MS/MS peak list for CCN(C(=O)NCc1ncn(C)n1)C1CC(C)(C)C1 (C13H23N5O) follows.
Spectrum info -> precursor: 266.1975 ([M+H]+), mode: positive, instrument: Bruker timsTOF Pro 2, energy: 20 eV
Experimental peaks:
ions = [(83.086, 907, "C6H11+"), (96.056, 237, "C4H6N3+"), (128.144, 851, "C8H18N+"), (139.062, 999, "C5H7N4O+"), (154.123, 81, "C9H16NO+"), (266.198, 240, "C13H24N5O+")]
Ion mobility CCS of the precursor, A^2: 166.2
